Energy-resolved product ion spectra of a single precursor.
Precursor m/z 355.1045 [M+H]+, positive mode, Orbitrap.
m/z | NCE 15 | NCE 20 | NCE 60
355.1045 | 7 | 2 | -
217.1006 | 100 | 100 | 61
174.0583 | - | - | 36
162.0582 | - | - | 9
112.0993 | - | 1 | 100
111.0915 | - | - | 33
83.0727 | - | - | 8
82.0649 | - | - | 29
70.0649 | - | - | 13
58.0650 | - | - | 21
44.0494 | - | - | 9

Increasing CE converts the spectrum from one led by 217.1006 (C9H17N2O2S+) to one led by 112.0993 (C6H12N2+).
Question: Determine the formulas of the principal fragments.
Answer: 217.1006 C9H17N2O2S+; 174.0583 C7H12NO2S+; 112.0993 C6H12N2+; 111.0915 C6H11N2+; 82.0649 C5H8N+; 70.0649 C4H8N+; 58.0650 C3H8N+
Question: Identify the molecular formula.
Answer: C12H17F3N4O3S
Question: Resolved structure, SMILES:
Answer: O=S(=O)(C1CC1)N1CCCN(Cc2nnc(C(F)(F)F)o2)CC1
